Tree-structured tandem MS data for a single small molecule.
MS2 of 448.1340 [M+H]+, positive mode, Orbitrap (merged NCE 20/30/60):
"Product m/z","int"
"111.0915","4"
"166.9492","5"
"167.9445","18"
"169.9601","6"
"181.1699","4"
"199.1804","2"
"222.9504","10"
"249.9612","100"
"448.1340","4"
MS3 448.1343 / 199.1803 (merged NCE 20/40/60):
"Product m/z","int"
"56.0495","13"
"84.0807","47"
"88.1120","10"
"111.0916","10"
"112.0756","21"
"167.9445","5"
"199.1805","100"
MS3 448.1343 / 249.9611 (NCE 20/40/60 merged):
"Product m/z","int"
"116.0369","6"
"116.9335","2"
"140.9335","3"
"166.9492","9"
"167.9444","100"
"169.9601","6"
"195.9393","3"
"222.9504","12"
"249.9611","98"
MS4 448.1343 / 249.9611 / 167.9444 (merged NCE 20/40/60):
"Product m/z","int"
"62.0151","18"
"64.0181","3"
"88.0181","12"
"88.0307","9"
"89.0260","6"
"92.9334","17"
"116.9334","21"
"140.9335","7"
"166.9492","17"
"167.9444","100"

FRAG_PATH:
C20H27BrN5O2+, minus C9H4BrN3O gives C11H23N2O+
C20H27BrN5O2+, minus C11H22N2O gives C9H5BrN3O+, minus C3H2N2O gives C6H3BrN+
Elemental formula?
C20H26BrN5O2
Can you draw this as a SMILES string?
CCCC(C)NC(=O)C1CCCN(C(=O)c2ccc(Br)cc2-n2cncn2)C1
